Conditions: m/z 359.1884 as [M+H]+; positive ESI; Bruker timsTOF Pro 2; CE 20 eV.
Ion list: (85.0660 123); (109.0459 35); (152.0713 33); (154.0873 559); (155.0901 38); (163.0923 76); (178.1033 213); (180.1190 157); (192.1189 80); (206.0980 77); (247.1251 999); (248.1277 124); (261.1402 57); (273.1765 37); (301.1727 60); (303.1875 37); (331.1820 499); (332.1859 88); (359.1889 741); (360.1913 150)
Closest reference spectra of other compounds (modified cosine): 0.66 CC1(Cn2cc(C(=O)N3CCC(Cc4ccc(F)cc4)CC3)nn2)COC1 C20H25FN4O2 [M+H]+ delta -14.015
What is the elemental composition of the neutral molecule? C19H23FN4O2
Fragment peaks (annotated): 206.0980 C12H13FNO+, 180.1190 C11H15FN+, 178.1033 C11H13FN+, 163.0923 C11H12F+, 109.0459 C7H6F+, 85.0660 C5H9O+
Top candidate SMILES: CC1(Cn2cc(C(=O)N3CCC(Cc4ccc(F)cc4)C3)nn2)COC1
